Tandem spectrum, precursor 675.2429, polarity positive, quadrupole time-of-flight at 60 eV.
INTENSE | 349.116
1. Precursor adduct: [2M+Na]+
2. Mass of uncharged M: 326.1267
3. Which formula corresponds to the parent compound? C18H18N2O4
4. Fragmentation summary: 349.116 C18H18N2NaO4+
